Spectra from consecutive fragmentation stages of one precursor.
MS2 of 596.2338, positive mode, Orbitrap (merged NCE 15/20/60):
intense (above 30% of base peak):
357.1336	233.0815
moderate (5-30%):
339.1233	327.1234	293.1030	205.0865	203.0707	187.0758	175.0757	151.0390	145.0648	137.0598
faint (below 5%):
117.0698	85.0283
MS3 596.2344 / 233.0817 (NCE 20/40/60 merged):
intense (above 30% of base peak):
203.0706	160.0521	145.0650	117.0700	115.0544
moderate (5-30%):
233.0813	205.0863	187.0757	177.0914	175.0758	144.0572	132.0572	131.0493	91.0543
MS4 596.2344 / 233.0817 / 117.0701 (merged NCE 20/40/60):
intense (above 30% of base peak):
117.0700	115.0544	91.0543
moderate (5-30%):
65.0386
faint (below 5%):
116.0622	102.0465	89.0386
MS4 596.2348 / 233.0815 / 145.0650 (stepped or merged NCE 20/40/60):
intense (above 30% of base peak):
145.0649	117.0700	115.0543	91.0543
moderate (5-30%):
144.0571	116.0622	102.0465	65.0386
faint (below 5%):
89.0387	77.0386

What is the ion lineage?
C28H38NO13+, minus C15H25NO9 gives C13H13O4+, minus C4H4O4 gives C9H9+
C28H38NO13+, minus C15H25NO9 gives C13H13O4+, minus C3H4O3 gives C10H9O+
{"adduct": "[M+NH4]+", "formula": "C28H34O13", "smiles": "COc1cc(C2OCC3(OC(C)=O)C(c4ccc(OC5OC(CO)C(O)C(O)C5O)c(OC)c4)OCC23)ccc1O", "name": "8-Hydroxypinoresinol-acetat"}
